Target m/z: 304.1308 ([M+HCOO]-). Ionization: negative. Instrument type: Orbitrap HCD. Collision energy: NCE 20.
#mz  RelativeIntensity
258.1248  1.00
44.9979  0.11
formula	C14H17N3O2
groups	amide, benzene ring, pyrazole
smiles	Cc1[nH]nc2cc(NC(=O)C3CCOCC3)ccc12
name	N-(3-methyl-1H-indazol-6-yl)oxane-4-carboxamide
